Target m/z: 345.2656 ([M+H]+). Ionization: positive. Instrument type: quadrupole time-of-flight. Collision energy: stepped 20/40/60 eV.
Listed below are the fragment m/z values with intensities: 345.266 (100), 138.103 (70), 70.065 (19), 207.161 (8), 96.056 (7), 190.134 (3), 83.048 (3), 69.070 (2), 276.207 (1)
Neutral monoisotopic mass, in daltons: 344.2576
Precursor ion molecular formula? C20H33N4O+
Peak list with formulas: 207.161 C11H19N4+; 190.134 C11H16N3+; 138.103 C7H12N3+; 96.056 C4H6N3+; 70.065 C4H8N+
Deduce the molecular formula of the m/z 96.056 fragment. C4H6N3+
Going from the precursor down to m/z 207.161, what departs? C9H14O
Are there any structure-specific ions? 70.065 = pyrrolinium (proline/pyrrolidine immonium)
Elemental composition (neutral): C20H32N4O
Count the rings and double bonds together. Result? 7
What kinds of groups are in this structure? amide; pyrrolidine
What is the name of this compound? 2-cycloheptyl-1-(2-{5H,6H,7H,8H,9H-[1,2,4]triazolo[4,3-a]azepin-3-yl}pyrrolidin-1-yl)ethan-1-one
Assigned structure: C1CCc2nnc(C3CCCN3C(=O)CC3CCCCCC3)n2CC1
